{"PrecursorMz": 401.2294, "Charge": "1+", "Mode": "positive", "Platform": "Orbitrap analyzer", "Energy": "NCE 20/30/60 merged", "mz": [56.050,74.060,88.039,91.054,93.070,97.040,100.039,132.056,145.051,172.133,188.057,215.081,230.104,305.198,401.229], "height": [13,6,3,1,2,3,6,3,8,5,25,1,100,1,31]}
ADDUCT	[M+H]+
FORMULA	C20H28N6O3
SMILES	CC(C)c1cc(NC(=O)N2CCOC3(CCOCC3)CC2)n(-c2ncccn2)n1
